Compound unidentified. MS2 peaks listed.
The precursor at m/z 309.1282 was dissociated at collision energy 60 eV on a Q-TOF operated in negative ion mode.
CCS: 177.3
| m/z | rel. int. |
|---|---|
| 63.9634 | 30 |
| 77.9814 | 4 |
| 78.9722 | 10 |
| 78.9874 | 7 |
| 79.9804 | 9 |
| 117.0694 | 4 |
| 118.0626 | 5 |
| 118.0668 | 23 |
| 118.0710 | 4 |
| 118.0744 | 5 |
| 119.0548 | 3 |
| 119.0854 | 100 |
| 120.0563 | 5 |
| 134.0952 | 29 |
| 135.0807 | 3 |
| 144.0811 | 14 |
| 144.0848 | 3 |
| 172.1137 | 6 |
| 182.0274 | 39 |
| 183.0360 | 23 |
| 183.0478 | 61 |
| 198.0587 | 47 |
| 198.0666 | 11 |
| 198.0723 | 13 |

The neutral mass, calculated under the [M-H]- assumption, is 309.1282 + 1.0073 = 310.1355 Da.
Tolerance 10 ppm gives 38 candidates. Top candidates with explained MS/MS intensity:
C15H22N2O3S +1.2 ppm, 96%
C12H23FN2O4S -2.5 ppm, 80%
C9H23N6O2PS +4.5 ppm, 90%
C8H19FN8O2S +6.1 ppm, 92%
On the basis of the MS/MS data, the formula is C15H22N2O3S (+1.2 ppm; 6 rings and double bonds).
Key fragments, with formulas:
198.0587 C9H12NO2S-, loss of C6H9NO
183.0478 C9H11O2S-, loss of C6H10N2O
183.0360 C8H9NO2S-, loss of C7H12NO
182.0274 C8H8NO2S-, loss of C7H13NO
119.0854 C9H11-, loss of C6H10N2O3S
78.9722 HNO2S-, loss of C15H20NO
63.9634 O2S-, loss of C15H21N2O
Identified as CC(C)c1ccc(S(=O)(=O)NC2(CC(N)=O)CCC2)cc1 (molecular formula C15H22N2O3S).
